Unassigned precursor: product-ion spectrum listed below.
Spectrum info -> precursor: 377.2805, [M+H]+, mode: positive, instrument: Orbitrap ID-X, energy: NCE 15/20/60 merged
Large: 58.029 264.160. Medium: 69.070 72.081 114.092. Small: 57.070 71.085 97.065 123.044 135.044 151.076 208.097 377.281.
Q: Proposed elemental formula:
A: C22H36N2O3
Q: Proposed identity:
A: N-tert-butyl-2-(2-ethoxy-4-{[(4-methylcyclohexyl)amino]methyl}phenoxy)acetamide
Q: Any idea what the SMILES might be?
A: CCOc1cc(CNC2CCC(C)CC2)ccc1OCC(=O)NC(C)(C)C
